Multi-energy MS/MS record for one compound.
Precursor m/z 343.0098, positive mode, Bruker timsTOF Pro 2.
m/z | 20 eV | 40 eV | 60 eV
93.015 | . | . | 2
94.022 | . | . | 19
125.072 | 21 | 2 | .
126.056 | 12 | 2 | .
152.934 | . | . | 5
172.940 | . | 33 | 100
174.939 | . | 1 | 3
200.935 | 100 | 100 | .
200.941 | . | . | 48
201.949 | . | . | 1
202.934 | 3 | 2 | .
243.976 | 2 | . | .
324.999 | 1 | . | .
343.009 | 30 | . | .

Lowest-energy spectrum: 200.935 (C7H3BrFO+) on top. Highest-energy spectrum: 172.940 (C6H3BrF+) on top.
Ion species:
[M+H]+
Formula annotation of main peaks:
200.935 C7H3BrFO+, 172.940 C6H3BrF+, 94.022 C6H3F+
Molecular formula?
C13H12BrFN2O3
Predicted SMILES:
c1(C(=O)NCCN2C(=O)CCC2=O)ccc(Br)c(F)c1
